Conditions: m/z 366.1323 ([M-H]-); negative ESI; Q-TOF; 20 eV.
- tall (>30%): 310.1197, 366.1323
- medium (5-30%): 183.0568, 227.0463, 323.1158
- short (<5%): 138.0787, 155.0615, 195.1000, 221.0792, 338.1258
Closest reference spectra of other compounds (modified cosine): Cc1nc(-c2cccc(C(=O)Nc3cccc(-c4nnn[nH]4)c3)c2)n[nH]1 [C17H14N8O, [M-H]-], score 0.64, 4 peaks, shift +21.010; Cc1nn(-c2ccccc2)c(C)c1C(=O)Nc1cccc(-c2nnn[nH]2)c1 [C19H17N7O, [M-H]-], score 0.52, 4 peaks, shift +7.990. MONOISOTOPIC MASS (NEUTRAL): 367.1393. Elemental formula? C17H17N7O3. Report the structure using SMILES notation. O=C(NCC(=O)N1CCC(c2nn[nH]n2)C1)c1cnc2ccccc2c1O.
